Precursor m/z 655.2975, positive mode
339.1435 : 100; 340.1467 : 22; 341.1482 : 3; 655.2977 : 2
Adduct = [2M+Na]+
Neutral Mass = 316.1535
Formula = C16H20N4O3
Fragments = 339.1435 C16H20N4NaO3+
Rdbe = 9
Instrument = Bruker timsTOF Pro 2
Collision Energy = 20 eV
Ccs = 266.0
